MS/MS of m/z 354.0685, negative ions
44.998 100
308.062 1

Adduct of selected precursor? [M+HCOO]-. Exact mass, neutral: 309.0703. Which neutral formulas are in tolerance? C14H16ClN3OS (+0.1 ppm), C7H7F4N9O (-2.2 ppm), C9H11ClF3N7 (-4.4 ppm); 28 CHNOPSFCl formulas within 5 ppm. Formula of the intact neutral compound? C14H16ClN3OS. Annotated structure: Clc1cc(C)c2nc(N3CCC(C(N)=O)CC3)sc2c1. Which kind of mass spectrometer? Orbitrap ID-X. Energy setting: NCE 20%.
